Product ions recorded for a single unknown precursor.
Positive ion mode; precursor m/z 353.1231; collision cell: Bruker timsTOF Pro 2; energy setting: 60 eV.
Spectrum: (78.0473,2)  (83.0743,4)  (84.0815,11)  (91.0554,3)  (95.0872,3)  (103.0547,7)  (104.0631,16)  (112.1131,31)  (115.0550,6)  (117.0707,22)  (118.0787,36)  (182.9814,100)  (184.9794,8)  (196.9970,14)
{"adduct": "[M+H]+", "formula": "C17H25BrN2O", "smiles": "Cc1cc(CCC(=O)N2CCCC(C(C)N)C2)ccc1Br"}
